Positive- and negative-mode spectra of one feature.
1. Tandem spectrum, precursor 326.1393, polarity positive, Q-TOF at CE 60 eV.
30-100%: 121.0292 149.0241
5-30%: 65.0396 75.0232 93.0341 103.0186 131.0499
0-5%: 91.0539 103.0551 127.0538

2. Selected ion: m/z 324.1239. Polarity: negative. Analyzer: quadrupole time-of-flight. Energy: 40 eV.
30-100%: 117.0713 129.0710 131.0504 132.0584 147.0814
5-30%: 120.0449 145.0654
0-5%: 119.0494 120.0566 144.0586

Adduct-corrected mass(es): 325.1320 from 326.1393 as [M+H]+; 325.1312 from 324.1239 as [M-H]-.
Q: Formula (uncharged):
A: C19H19NO4
Q: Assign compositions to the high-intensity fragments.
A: from the [M-H]- precursor, 147.0814 C10H11O-, 132.0584 C9H8O-, 131.0504 C9H7O-, 129.0710 C10H9-, 117.0713 C9H9-
Q: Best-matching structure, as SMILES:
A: COc1cccc2c1CCN(C(=O)c1cccc(C(=O)O)c1)CC2
